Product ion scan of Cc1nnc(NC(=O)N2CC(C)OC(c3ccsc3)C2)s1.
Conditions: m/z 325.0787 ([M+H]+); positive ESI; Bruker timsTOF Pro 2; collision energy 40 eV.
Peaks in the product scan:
84.0451, 5 <C4H6NO+> / 85.0112, 4 <C4H5S+> / 97.0110, 4 <C5H5S+> / 99.0017, 7 <C3H3N2S+> / 99.0269, 6 <C5H7S+> / 100.9808, 4 / 111.0266, 5 <C6H7S+> / 127.0215, 5 <C6H7OS+> / 142.0073, 100 <C4H4N3OS+> / 166.0686, 3 <C9H12NS+>
